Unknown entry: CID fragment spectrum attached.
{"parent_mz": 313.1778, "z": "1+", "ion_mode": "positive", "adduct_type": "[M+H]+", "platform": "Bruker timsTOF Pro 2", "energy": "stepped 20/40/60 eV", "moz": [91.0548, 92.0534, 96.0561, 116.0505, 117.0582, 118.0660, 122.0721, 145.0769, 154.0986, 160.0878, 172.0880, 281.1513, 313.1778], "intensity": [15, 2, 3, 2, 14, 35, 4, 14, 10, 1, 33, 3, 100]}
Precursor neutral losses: CH4O (methanol) to 281.1513. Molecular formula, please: C16H20N6O. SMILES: n1(-c2ccc(CNc3ccn(CCOC)n3)cc2C)cncn1.
